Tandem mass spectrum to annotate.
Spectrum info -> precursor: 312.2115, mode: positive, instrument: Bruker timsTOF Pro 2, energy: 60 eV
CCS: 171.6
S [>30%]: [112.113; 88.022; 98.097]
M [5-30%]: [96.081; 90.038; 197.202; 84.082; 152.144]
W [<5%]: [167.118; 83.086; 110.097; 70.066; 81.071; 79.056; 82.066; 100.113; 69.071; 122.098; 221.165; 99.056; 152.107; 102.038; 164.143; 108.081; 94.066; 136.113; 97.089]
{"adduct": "[M+H]+", "formula": "C16H29N3OS", "smiles": "CC1CCCCN1CC1CCCN(C(=O)C2CSCN2)C1"}
